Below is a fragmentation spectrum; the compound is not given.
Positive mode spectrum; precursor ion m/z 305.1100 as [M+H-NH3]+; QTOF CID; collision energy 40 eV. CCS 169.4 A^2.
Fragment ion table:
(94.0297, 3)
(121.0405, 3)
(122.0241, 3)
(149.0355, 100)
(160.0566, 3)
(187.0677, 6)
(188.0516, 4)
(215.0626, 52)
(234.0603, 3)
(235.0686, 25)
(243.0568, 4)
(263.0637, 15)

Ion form [M+H-NH3]+; neutral M computed as 305.1100 + 16.0193 = 321.1293.
Taking C16H17F2N3O2 from the 42 candidates at 10 ppm (+1.2 ppm error, RDBE 9).
Here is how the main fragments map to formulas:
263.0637 C13H9F2N2O2+, loss of propene (C3H6)
243.0568 C13H8FN2O2+, loss of C3H7F
235.0686 C12H9F2N2O+, loss of C4H6O
234.0603 C12H8F2N2O+, loss of C4H7O
187.0677 C8H9F2N2O+, loss of C8H6O
149.0355 C7H5N2O2+, loss of C9H10F2
122.0241 C6H4NO2+, loss of C10H11F2N
Structural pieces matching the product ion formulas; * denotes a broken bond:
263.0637 *Oc1cncc(NC(=O)C(*)c2ccc(F)cc2F)c1
187.0677 *NC(=O)C(N)c1ccc(F)cc1F
149.0355 *COc1cncc(NC(*)=O)c1
Annotation: CCCOc1cncc(NC(=O)C(N)c2ccc(F)cc2F)c1, C16H17F2N3O2
